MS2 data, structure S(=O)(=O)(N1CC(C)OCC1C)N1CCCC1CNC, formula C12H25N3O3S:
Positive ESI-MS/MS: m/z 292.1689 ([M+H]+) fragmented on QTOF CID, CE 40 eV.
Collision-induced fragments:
(70.065, 999) [C4H8N+] / (82.065, 109) [C5H8N+] / (84.081, 160) [C5H10N+] / (98.097, 87) [C6H12N+] / (109.076, 95) / (112.076, 71) [C6H10NO+] /
(113.107, 82) [C6H13N2+] / (116.107, 640) [C6H14NO+] / (167.118, 124) / (177.069, 919) [C6H13N2O2S+] / (179.068, 75)
Collision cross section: 167.1
